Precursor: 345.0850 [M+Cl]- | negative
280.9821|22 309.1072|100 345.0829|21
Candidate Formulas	C15H16F6 (-0.1 ppm), C13H13F3N6 (+0.7 ppm), C14H21ClF2O3 (+2.8 ppm), C10H14F4N6O (-3.0 ppm); 19 CHNOPSFCl formulas within 5 ppm
Formula	C13H13F3N6
Groups	pyrazole, trifluoromethyl
Smiles	Cn1cc(CCNc2nccn3nc(C(F)(F)F)cc23)cn1
Instrument	Orbitrap ID-X
Collision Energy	NCE 15/20/60 merged
